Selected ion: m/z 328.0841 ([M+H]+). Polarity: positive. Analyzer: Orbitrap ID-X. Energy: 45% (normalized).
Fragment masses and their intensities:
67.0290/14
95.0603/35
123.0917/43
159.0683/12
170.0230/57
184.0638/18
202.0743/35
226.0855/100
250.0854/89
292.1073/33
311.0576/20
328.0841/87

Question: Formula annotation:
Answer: C12H15Cl2N7
Question: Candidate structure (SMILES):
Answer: CCN(CC)c1cc(Cl)nc(Nc2cc(Cl)nc(N)n2)n1
